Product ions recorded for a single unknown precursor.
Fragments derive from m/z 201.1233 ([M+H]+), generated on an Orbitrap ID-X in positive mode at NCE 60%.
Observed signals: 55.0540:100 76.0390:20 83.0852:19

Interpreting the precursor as [M+H]+ gives M = 201.1233 - 1.0073, i.e. 200.1160 Da.
Tolerance 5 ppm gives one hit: C9H16N2O3, mass error -0.3 ppm, RDBE 3.
Formulas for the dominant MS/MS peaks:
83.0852 C6H11+, loss of C3H6N2O3
76.0390 C2H6NO2+, loss of C7H11NO
55.0540 C4H7+, loss of C5H10N2O3
Q: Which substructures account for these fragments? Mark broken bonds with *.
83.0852 *C1CCCCC1
76.0390 *NCC(=O)O
Compound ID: N-[(CYCLOHEXYLAMINO)CARBONYL]GLYCINE; molecular formula C9H16N2O3; SMILES O=C(O)CNC(=O)NC1CCCCC1
Predicted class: Organic acids and derivatives / Carboxylic acids and derivatives
